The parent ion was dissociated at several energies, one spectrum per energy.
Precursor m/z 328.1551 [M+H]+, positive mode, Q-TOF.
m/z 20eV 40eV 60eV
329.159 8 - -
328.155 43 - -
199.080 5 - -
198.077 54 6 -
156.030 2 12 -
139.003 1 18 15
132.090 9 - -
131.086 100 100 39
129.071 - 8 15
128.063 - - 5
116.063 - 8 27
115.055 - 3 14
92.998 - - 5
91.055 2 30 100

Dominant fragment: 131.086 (C10H11+) at low energy, 91.055 (C7H7+) at high energy.
FRAGMENTS: 198.077 C9H12NO4+; 156.030 C6H6NO4+; 139.003 C6H3O4+; 131.086 C10H11+; 129.071 C10H9+; 116.063 C9H8+; 115.055 C9H7+; 91.055 C7H7+
FORMULA: C19H21NO4
NAME: 5-[propyl(1,2,3,4-tetrahydronaphthalen-2-yl)carbamoyl]furan-3-carboxylic acid
SMILES: CCCN(C(=O)c1cc(C(=O)O)co1)C1CCc2ccccc2C1
